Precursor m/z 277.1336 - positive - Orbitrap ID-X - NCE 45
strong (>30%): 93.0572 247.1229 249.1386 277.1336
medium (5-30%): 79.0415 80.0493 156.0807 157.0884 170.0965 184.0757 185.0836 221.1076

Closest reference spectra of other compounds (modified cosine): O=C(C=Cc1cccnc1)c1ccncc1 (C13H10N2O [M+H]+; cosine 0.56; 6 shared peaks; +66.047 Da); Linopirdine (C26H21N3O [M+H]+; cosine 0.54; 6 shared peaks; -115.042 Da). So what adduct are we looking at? [M+H]+. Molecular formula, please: C18H16N2O. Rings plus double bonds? 12. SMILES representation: O=C1C(=Cc2ccncc2)CCCC1=Cc1ccncc1. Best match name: SC66.
